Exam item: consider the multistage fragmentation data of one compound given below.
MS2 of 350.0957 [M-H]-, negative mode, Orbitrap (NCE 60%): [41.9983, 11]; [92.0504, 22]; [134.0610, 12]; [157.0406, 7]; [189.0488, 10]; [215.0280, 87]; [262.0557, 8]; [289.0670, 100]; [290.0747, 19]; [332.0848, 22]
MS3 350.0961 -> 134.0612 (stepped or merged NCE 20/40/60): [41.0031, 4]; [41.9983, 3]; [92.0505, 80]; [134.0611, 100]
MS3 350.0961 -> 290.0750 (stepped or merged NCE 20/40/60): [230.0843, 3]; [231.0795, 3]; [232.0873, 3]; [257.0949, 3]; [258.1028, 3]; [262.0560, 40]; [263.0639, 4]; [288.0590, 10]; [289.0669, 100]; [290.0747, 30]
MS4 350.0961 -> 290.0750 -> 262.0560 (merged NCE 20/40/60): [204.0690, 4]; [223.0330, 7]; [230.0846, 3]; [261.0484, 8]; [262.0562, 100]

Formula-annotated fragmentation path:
C19H16N3O2S- -(C11H8N2OS)-> C8H8NO-
C19H16N3O2S- -(C2H4O2)-> C17H12N3S- -(CH2N)-> C16H10N2S-
- Formula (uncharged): C19H17N3O2S
- Identify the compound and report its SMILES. CC(=O)Nc1ccc(C(=O)Nc2cc(-c3cccs3)ccc2N)cc1
